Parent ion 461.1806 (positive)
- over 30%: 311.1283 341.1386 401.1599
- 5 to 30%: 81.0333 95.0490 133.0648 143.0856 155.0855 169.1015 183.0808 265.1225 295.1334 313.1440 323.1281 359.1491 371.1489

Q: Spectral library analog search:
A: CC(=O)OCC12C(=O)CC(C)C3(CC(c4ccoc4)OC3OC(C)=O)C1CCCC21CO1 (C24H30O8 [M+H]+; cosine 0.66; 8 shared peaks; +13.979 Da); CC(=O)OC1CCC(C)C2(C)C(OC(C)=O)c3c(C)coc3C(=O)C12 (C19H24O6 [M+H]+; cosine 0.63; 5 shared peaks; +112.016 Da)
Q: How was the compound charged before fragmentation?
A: [M+H]+
Q: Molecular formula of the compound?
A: C24H28O9
Q: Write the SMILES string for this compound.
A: CC(=O)OCC12C(=O)CC(C)C3(CC(c4ccoc4)OC3=O)C1CCC(OC(C)=O)C21CO1
Q: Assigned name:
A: Teucryeminone
Q: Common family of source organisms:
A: Lamiaceae
Q: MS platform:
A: Orbitrap ID-X, MSn scans merged into one pseudo-MS2
Q: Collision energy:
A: merged NCE 15/20/40/60
